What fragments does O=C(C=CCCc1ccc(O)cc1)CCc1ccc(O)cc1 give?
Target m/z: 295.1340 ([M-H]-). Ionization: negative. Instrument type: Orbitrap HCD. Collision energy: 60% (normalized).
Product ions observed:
# m/z|int|Annotation
41.003|0.11|C2HO-
83.050|1.00|C5H7O-
93.034|0.04|C6H5O-
